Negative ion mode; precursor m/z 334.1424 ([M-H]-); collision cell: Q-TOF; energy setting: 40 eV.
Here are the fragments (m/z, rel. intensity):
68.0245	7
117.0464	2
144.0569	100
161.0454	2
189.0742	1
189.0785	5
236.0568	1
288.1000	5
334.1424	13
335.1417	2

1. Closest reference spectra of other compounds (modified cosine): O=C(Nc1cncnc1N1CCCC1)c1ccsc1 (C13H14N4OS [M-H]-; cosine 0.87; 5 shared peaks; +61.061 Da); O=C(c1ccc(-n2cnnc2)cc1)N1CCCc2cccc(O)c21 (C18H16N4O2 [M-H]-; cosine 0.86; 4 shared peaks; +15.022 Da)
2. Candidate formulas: C17H17N7O (+0.7 ppm), C16H27ClFNOS (+3.2 ppm), C13H25N3O5S (-5.4 ppm), C19H26ClNS (+6.6 ppm), C17H22FN3OS (+8.7 ppm); 44 CHNOPSFCl formulas within 10 ppm
3. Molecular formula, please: C17H17N7O
4. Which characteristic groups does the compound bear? amide, benzene ring, pyrrolidine, pyrimidine
5. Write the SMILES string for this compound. O=C(Nc1cncnc1N1CCCC1)c1ccc(-n2cnnc2)cc1
